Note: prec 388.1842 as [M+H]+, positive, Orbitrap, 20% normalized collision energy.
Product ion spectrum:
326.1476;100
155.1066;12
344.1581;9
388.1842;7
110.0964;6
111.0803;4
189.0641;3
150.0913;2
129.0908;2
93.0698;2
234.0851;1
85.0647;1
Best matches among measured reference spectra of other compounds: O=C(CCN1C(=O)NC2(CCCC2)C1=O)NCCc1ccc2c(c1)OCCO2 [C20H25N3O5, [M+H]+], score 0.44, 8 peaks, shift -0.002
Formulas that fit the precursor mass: C18H24F3N3O3 (-0.1 ppm), C12H26FN5O8 (+1.0 ppm), C14H23F2N9S (+1.0 ppm), C15H34ClN3O2S2 (-3.0 ppm), C14H31FN3O4PS (+3.2 ppm); 41 CHNOPSFCl formulas within 5 ppm
What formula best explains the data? C18H24F3N3O3
Major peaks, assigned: 344.1581 C16H21F3N3O2+, 326.1476 C16H19F3N3O+, 155.1066 C9H15O2+
What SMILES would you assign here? C1COC(C)(C2CCCN(C(=O)Cn3nc(C(F)(F)F)c4c3CCC4)C2)O1
